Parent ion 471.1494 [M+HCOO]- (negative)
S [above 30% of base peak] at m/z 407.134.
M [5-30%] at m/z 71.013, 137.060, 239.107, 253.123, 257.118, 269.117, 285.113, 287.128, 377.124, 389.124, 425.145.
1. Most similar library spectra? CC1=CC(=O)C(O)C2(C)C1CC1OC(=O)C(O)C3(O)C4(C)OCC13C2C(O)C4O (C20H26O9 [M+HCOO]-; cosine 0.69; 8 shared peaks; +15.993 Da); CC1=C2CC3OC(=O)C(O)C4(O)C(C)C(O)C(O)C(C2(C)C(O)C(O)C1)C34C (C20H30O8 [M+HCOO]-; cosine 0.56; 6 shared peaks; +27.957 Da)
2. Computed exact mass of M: 426.1526
3. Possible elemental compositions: C24H26O5S (+2.6 ppm), C20H26O10 (-3.3 ppm), C30H19FN2 (-4.8 ppm); 107 CHNOPSFCl formulas within 5 ppm
4. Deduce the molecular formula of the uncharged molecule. C20H26O10
5. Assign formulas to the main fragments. 425.145 C20H25O10-, 407.134 C20H23O9-, 137.060 C8H9O2-
6. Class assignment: Prenol lipids
7. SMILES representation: CC1=CC(=O)C(O)C2(C)C1CC1OC(=O)C(O)C3(O)C4(CO)OCC13C2C(O)C4O
8. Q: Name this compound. yadanziolide A
9. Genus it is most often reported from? Brucea
10. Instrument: Orbitrap ID-X, MSn scans merged into one pseudo-MS2
11. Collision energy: NCE 15/20/40/60 merged
